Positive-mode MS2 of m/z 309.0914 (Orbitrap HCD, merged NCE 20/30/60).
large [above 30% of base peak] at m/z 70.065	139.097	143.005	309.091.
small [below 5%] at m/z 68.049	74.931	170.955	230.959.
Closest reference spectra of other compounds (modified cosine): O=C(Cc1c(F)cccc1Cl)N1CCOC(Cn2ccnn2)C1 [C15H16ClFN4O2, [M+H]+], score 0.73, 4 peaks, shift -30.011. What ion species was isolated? [M+H]+. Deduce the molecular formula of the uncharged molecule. C14H14ClFN4O. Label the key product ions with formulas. 143.005 C7H5ClF+; 139.097 C6H11N4+; 70.065 C4H8N+. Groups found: amide, benzene ring, pyrrolidine, aryl fluoride, aryl chloride. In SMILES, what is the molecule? O=C(Cc1c(F)cccc1Cl)N1CCC(n2nccn2)C1.
